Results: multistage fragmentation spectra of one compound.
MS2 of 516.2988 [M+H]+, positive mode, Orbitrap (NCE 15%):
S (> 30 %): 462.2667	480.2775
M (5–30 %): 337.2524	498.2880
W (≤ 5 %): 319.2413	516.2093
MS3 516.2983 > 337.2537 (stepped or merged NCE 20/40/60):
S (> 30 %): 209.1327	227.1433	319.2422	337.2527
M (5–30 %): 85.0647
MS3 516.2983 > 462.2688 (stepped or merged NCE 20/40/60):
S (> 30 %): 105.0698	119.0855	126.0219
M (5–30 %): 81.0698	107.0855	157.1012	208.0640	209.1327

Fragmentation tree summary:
C26H46NO7S+ -(C2H13NO6S)-> C24H33O+
C26H46NO7S+ -(H6O3)-> C26H40NO4S+
{"formula": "C26H45NO7S", "smiles": "CC(CCC(=O)NCCS(=O)(=O)O)C1CCC2C3C(O)CC4CC(O)CCC4(C)C3CC(O)C12C", "name": "Taurocholic acid"}
